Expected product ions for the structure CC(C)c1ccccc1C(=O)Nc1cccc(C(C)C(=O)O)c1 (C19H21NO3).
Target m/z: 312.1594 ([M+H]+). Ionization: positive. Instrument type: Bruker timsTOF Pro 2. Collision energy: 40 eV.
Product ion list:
strong (>30%): 129.071 [C10H9+] 147.081 [C10H11O+]
medium (5-30%): 117.071 [C9H9+] 128.063 [C10H8+] 145.066 [C10H9O+] 146.063 [C9H8NO+] 224.108 [C15H14NO+]
weak (<5%): 91.055 [C7H7+] 105.035 [C7H5O+] 122.097 [C8H12N+] 127.055 [C10H7+] 128.050 [C9H6N+]
Ion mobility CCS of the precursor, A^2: 177.3
